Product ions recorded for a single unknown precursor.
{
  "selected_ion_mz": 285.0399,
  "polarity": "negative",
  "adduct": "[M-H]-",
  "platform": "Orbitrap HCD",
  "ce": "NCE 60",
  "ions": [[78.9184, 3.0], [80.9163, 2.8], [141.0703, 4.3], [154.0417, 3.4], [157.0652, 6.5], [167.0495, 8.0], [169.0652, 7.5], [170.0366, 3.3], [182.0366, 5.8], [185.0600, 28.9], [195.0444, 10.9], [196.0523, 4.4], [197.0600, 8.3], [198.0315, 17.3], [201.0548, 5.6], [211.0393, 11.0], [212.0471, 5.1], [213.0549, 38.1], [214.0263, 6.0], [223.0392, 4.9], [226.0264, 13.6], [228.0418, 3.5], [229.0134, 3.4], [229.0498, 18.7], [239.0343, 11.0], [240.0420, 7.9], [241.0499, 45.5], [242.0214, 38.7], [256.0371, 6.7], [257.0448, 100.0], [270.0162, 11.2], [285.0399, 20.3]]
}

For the [M-H]- case the neutral comes to 285.0399 + 1.0073 = 286.0472 Da.
Q: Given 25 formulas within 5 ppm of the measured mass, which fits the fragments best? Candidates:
C13H12F2O3S -1.2 ppm, 94%
C7H11F5O6 -1.4 ppm, 59%
C15H10O6 -2.0 ppm, 99%
C7H12ClFN4O5 -3.0 ppm, 91%
C8H10N6O4S -4.4 ppm, 50%
The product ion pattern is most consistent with C15H10O6 (mass error -2.0 ppm, RDBE 11).
Taking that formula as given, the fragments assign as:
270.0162 C14H6O6-, loss of a methyl radical (CH3)
257.0448 C14H9O5-, loss of carbon monoxide (CO)
242.0214 C13H6O5-, loss of C2H3O
241.0499 C14H9O4-, loss of CO2
229.0498 C13H9O4-, loss of C2O2
226.0264 C13H6O4-, loss of C2H3O2
213.0549 C13H9O3-, loss of C2O3
211.0393 C13H7O3-, loss of C2H2O3
198.0315 C12H6O3-, loss of C3H3O3
Here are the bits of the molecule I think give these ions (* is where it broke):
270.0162 *c1c(O)cc2c(c1O)C(=O)c1ccc(O)c(O)c1C2=O
The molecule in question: 3-hydroxymorindone (C15H10O6), SMILES Cc1c(O)cc2c(c1O)C(=O)c1ccc(O)c(O)c1C2=O.
Which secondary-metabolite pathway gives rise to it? Polyketides > Polycyclic aromatic polyketides > Anthraquinones and anthrones
Known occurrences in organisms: Pentas suswaensis, Morinda citrifolia
